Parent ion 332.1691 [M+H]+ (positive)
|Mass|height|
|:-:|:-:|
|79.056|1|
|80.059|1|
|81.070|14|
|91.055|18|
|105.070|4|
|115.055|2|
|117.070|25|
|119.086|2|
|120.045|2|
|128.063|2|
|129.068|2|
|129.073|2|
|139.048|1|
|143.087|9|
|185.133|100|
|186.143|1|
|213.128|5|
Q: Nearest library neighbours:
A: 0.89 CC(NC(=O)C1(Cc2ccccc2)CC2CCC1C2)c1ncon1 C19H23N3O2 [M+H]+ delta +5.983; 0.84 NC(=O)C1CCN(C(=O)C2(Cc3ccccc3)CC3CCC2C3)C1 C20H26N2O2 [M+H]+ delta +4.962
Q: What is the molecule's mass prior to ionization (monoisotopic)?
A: 331.1606
Q: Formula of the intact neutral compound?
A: C19H25NO2S
Q: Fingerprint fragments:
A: 91.055 = benzyl/tropylium
Q: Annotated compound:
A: 4-{2-benzylbicyclo[2.2.1]heptane-2-carbonyl}-1lambda4-thiomorpholin-1-one
Q: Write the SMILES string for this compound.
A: O=C(N1CCS(=O)CC1)C1(Cc2ccccc2)CC2CCC1C2
Q: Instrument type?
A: Bruker timsTOF Pro 2
Q: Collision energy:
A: 20/40/60 eV combined
Q: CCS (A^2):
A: 173.2
